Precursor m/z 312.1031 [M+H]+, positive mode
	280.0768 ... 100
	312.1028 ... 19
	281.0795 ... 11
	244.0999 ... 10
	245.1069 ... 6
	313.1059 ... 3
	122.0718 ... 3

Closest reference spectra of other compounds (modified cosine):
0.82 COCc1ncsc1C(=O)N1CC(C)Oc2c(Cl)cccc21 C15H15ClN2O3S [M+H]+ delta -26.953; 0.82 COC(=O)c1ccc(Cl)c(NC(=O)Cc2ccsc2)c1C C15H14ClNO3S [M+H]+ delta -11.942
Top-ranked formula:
C13H15ClFN5O
NEUTRAL_LOSSES:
CH4O (methanol) to 280.0768
SMILES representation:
COCc1nc2n(n1)CC(Nc1c(F)cncc1Cl)CC2
Instrument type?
Bruker timsTOF Pro 2
Collision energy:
20 eV
Collision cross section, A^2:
169.8
